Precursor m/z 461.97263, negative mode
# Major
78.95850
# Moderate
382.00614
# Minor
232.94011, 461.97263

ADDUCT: [M-H]-
FORMULA: C15H9ClF6NO5P
PRECURSOR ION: C15H8ClF6NO5P-
FRAGMENTS: 382.00614 C14H7F6NO3P-, 78.95850 O3P-
DIAGNOSTIC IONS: 78.95850 = metaphosphate
RDBE: 9
SMILES: O=C(Nc1cc(C(F)(F)F)cc(C(F)(F)F)c1)c1cc(Cl)ccc1OP(=O)(O)O
INSTRUMENT: Orbitrap ID-X
COLLISION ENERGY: NCE 30%
